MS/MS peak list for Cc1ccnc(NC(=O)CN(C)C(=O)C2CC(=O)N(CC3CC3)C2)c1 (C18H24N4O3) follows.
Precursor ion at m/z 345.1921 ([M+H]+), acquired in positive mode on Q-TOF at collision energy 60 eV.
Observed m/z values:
MZ  abundance
84.044  0.097
92.049  0.527
96.081  0.088
109.076  1.000
121.076  0.236
126.055  0.260
145.076  0.099
149.071  0.180
CCS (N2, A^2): 178.9
